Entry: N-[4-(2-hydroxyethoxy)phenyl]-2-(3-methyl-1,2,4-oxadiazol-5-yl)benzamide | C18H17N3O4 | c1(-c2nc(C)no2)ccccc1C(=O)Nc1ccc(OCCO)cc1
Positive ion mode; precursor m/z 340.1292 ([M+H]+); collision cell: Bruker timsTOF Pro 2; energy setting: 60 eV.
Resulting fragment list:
75.0232 (7) C6H3+, 90.0344 (65) C6H4N+, 102.0344 (100) C7H4N+, 130.0296 (69) C8H4NO+, 130.0415 (10), 131.0615 (17) C8H7N2+
Ion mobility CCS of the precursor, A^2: 185.5
